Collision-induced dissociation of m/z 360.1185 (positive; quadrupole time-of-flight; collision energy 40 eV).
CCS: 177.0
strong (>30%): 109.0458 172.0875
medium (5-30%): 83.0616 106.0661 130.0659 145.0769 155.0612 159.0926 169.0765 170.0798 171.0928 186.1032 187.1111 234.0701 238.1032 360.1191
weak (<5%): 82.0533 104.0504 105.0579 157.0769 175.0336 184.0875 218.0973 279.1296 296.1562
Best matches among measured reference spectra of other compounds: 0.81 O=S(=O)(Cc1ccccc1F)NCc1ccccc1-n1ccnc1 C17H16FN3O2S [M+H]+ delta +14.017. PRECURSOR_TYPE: [M+H]+. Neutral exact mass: 359.1104. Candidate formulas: C26H14FN (+0.5 ppm), C18H18FN3O2S (+2.4 ppm), C13H21N5O3S2 (+7.4 ppm); 94 CHNOPSFCl formulas within 10 ppm. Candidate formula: C18H18FN3O2S. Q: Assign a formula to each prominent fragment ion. 169.0765 C11H9N2+; 109.0458 C7H6F+; 83.0616 C4H7N2+. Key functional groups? sulfonamide; benzene ring; imidazole; aryl fluoride. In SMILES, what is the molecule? Cc1nccn1-c1ccccc1CNS(=O)(=O)Cc1ccccc1F.
